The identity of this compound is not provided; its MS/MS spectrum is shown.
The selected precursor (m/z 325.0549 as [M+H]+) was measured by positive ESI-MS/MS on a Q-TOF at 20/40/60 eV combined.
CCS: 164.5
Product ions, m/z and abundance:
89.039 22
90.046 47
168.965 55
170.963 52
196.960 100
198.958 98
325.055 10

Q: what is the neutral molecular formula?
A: C14H17BrN2O2
Q: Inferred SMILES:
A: CN(C(=O)c1cccc(Br)c1C)C1CCN(C)C1=O
